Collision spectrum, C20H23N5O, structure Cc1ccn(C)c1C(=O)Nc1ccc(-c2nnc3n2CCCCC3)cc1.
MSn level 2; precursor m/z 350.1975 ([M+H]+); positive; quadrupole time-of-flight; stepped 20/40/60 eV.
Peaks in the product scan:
350.1997 100
255.1256 57
200.0706 13
213.0785 12
145.0407 9
122.0612 8
199.0633 5
229.1461 4
230.1323 3
96.0823 3
